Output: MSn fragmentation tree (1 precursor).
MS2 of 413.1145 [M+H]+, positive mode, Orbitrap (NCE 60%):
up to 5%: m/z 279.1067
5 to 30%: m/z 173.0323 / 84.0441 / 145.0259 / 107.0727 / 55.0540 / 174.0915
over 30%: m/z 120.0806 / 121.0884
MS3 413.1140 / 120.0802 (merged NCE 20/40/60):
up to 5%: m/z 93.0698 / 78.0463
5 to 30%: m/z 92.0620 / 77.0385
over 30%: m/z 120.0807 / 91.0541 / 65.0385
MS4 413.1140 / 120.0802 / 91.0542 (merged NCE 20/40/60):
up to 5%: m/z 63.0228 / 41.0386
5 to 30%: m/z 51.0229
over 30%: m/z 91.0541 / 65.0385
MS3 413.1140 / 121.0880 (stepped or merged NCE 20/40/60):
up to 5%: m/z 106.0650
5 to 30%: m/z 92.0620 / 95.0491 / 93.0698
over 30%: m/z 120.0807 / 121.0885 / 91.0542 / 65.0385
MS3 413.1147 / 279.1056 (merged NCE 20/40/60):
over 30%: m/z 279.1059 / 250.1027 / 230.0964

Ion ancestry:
C19H20F3N2O3S+, minus C11H10F3NO3S gives C8H10N+, minus CH3N gives C7H7+
C19H20F3N2O3S+, minus C11H9F3NO3S gives C8H11N+
Q: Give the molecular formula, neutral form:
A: C19H19F3N2O3S
Q: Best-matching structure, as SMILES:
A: Cc1ccc(N2CC(CNS(=O)(=O)c3cccc(C(F)(F)F)c3)CC2=O)cc1
